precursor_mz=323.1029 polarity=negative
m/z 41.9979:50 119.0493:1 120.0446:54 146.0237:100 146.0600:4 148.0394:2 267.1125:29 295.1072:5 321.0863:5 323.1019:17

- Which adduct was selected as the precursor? [M-H]-
- Candidate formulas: C11H18F6N2S (+2.1 ppm), C18H16N2O4 (-2.6 ppm), C11H16N8O2S (-4.7 ppm), C11H21N2O7P (+4.7 ppm); 32 CHNOPSFCl formulas within 5 ppm
- Write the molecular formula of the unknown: C18H16N2O4
- Write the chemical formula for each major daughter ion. 146.0237 C8H4NO2-; 120.0446 C7H6NO-; 41.9979 CNO-
- What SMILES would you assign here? O=C1c2ccccc2C(O)N1CCN1C(=O)c2ccccc2C1O
- Instrument: Orbitrap ID-X
- CE: stepped or merged NCE 20/30/60
